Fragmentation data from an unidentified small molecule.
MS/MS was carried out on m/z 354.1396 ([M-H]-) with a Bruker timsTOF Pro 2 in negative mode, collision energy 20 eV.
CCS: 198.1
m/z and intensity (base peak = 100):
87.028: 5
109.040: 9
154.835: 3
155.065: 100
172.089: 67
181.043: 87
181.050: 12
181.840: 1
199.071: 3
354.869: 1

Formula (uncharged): C18H21N5OS. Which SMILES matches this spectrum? CCc1nc(C(C)NC(=O)Nc2cnn(-c3ccccc3)c2C)cs1.
